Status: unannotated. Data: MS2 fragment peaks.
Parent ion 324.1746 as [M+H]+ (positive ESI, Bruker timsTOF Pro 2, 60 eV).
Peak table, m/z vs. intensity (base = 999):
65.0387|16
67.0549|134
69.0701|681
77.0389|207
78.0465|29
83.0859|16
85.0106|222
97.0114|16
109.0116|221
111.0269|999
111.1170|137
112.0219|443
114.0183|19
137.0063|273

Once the [M+H]+ adduct is accounted for, M = 324.1746 - 1.0073 = 323.1673 Da.
Within 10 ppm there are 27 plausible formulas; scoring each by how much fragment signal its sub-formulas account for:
C16H25N3O2S +1.8 ppm, 99%
C13H23F2N3O4 +5.1 ppm, 94%
C18H23F2NO2 -7.3 ppm, 93%
C11H23F2N7S -9.4 ppm, 100%
Equally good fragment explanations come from C16H25N3O2S and C11H23F2N7S. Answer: C16H25N3O2S, with +1.8 ppm error and RDBE 6.
Main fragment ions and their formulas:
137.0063 C7H5OS+, loss of C9H21N3O
112.0219 C5H6NS+, loss of C11H20N2O2
111.1170 C8H15+, loss of C8H11N3O2S
111.0269 C6H7S+, loss of C10H19N3O2
109.0116 C6H5S+, loss of C10H21N3O2
85.0106 C4H5S+, loss of C12H21N3O2
69.0701 C5H9+, loss of C11H17N3O2S
67.0549 C5H7+, loss of C11H19N3O2S
Assign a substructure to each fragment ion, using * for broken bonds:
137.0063 *C(=O)CC(*)c1cccs1
112.0219 *NC(*)c1cccs1
111.1170 *C1(C)CCC(C)CC1
111.0269 *CC(*)c1cccs1
ID: N(C(=O)CC(NC(N)=O)c1cccs1)C1(C)CCC(C)CC1  FORMULA: C16H25N3O2S
